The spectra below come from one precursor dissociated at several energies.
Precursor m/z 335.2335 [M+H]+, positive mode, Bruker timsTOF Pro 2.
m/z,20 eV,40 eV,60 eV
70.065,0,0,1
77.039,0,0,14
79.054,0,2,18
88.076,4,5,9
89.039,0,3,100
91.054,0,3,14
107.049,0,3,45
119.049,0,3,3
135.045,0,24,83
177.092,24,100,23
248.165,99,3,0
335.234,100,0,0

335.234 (C19H31N2O3+) rules the low-energy spectrum, and 89.039 (C7H5+) rules the high-energy one.
Formula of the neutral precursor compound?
C19H30N2O3
Resolved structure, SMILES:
c1cc(C(=O)NCC(C)(C)N2CCOCC2)ccc1COC(C)C
What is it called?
N-[2-methyl-2-(morpholin-4-yl)propyl]-4-[(propan-2-yloxy)methyl]benzamide
